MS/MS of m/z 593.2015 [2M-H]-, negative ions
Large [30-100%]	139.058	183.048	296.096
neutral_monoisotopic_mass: 297.1035
Which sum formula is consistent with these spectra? C14H19NO4S
Main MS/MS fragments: 296.096 C14H18NO4S-; 139.058 C8H11S-
Groups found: carboxylic acid, amide, morpholine, thiophene
Structure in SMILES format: CCCc1cc(C(=O)N2CCOCC2C(=O)O)sc1C
Instrument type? Bruker timsTOF Pro 2
Which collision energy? 20/40/60 eV combined
Collision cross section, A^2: 231.9
